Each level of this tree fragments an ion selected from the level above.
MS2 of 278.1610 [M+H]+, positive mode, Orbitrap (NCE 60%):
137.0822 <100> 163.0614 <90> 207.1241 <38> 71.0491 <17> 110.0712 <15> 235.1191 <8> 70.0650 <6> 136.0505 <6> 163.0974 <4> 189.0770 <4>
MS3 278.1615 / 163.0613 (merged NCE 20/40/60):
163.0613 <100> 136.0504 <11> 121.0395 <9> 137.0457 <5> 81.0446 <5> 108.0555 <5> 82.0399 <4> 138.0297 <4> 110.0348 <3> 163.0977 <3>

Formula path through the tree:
C13H20N5O2+, minus C6H13NO gives C7H7N4O+
{"formula": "C13H19N5O2", "smiles": "O=C(Nc1cnc(N2CCNCC2)nc1)C1CCCO1"}
